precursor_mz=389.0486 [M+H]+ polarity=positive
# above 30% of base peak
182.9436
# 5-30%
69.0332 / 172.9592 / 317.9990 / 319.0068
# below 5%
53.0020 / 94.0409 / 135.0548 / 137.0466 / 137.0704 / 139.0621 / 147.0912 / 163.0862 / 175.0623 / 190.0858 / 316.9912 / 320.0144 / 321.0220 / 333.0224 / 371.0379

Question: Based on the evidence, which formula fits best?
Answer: C18H17BrN2O3
Question: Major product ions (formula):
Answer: 319.0068 C14H12BrN2O2+; 317.9990 C14H11BrN2O2+; 182.9436 C7H4BrO+; 137.0704 C7H9N2O+; 69.0332 C4H5O+
Question: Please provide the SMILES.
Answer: COc1cc(NC(=O)c2cccc(Br)c2)ccc1N1CCCC1=O
Question: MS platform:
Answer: Orbitrap ID-X
Question: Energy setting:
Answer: NCE 60
